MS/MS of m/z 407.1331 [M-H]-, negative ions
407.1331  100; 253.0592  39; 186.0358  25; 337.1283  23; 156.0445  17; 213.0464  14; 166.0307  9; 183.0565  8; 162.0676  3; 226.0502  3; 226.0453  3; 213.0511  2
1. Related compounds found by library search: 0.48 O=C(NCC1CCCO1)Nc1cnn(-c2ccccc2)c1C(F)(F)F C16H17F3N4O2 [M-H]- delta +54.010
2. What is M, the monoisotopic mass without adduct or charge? 408.1409
3. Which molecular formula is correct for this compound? C19H19F3N4O3
4. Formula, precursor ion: C19H18F3N4O3-
5. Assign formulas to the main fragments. 337.1283 C16H16F3N4O-, 253.0592 C12H8F3N2O-, 183.0565 C11H7N2O-, 162.0676 C8H8N3O-
6. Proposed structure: C1CC(NC(=O)c2nn(-c3ccccc3C(F)(F)F)c(C)cc2=O)C(C(N)=O)C1
7. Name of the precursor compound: N-(2-carbamoylcyclopentyl)-6-methyl-4-oxo-1-[2-(trifluoromethyl)phenyl]-1,4-dihydropyridazine-3-carboxamide
8. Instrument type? Bruker timsTOF Pro 2
9. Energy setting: stepped 20/40/60 eV
10. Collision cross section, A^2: 194.4
